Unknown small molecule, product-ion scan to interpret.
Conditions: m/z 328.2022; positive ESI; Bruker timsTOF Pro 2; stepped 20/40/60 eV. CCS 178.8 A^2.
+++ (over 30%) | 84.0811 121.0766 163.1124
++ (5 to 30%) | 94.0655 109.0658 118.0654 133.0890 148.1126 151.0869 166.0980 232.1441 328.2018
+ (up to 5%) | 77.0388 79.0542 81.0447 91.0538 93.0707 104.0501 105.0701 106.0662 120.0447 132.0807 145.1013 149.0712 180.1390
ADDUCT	[M+H]+
FORMULA	C19H25N3O2
SMILES	CCc1ccc(C2CCCCN2C(=O)C2CCCc3[nH]ncc32)o1
